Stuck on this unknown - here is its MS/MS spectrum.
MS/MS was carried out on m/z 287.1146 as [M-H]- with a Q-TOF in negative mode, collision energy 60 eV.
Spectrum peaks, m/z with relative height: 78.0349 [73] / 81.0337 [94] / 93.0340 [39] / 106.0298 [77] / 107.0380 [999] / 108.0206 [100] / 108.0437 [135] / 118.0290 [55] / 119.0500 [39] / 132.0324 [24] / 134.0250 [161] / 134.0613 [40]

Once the [M-H]- adduct is accounted for, M = 287.1146 + 1.0073 = 288.1219 Da.
29 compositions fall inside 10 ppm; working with C14H16N4O3 (-1.3 ppm; RDBE 9).
Formulas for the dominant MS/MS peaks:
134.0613 C8H8NO-, loss of C6H7N3O2
134.0250 C7H4NO2-, loss of C7H11N3O
118.0290 C7H4NO-, loss of C7H11N3O2
108.0206 C4H2N3O-, loss of C10H13NO2
106.0298 C6H4NO-, loss of C8H11N3O2
93.0340 C6H5O-, loss of C8H10N4O2
78.0349 C5H4N-, loss of C9H11N3O3
Bond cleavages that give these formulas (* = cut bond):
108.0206 *C(=O)Nc1ccn(*)n1
106.0298 *Nc1ccc(O)c(*)c1
93.0340 *c1ccc(O)c(*)c1
Our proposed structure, CCC(=O)Nc1ccc(O)c(C(=O)Nc2ccn(C)n2)c1, matches the formula C14H16N4O3.
